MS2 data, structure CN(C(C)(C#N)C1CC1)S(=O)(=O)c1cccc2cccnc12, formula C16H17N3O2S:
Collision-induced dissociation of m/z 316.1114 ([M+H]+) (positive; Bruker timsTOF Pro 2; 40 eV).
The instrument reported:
128.0492=100% (C9H6N+)|132.0804=28%|187.0514=20%|133.0864=16%|106.0658=14% (C7H8N+)|104.0500=12% (C7H6N+)|223.0519=10%|192.0116=10% (C9H6NO2S+)|133.0911=10%|94.0648=9% (C6H8N+)|70.0634=8%|177.0265=7%|118.0659=6%|157.0771=6%|187.0575=5%|192.0076=4%
CCS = 164.5
